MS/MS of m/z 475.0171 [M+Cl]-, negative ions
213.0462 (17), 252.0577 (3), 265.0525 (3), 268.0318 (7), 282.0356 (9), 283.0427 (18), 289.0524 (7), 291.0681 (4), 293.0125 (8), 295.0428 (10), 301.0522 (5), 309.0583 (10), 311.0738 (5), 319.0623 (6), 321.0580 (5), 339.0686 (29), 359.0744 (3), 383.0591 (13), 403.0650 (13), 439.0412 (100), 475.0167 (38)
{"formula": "C18H12ClF3N4O4", "neutral_losses": "ClH (hydrogen chloride) to 439.0412", "class": "Organoheterocyclic compounds > Quinolines and derivatives > Quinoline carboxylic acids", "name": "Delafloxacin", "smiles": "Nc1nc(-n2cc(C(=O)O)c(=O)c3cc(F)c(N4CC(O)C4)c(Cl)c32)c(F)cc1F", "instrument": "Orbitrap ID-X, MSn scans merged into one pseudo-MS2", "collision_energy": "merged NCE 15/20/40/60"}
